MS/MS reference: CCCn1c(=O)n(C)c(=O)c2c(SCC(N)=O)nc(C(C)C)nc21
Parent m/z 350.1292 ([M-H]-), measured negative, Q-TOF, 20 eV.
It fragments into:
276.1470 = 72,
277.1327 = 2,
292.1006 = 2,
307.1233 = 41 C14H19N4O2S-,
333.1018 = 9 C15H17N4O3S-,
350.1296 = 100 C15H20N5O3S-
CCS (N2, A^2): 181.9
